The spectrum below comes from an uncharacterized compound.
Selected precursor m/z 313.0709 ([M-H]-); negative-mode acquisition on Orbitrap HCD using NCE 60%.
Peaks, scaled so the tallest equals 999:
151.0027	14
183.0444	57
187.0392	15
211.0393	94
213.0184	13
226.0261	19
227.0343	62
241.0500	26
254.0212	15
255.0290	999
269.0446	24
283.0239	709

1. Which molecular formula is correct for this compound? C17H14O6
2. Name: Ermanin
3. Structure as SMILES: c1(-c2ccc(OC)cc2)oc2cc(O)cc(O)c2c(=O)c1OC
